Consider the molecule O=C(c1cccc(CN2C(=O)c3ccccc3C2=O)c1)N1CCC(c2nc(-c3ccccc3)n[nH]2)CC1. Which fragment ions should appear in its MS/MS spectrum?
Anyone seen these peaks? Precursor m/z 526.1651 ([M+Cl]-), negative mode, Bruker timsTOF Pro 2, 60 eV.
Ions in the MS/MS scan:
- intense, above 30% of base peak: 198.1034 [C12H12N3-] / 210.1024 / 490.1885 [C29H24N5O3-]
- moderate, 5-30%: 146.0250 [C8H4NO2-] / 183.0796 / 279.0768 [C16H11N2O3-] / 491.1999 [C29H25N5O3-]
- faint, below 5%: 170.0709 / 208.0766 [C14H10NO-] / 227.1322 / 251.0805 [C15H11N2O2-] / 462.1853
Ion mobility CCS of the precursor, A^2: 223.0
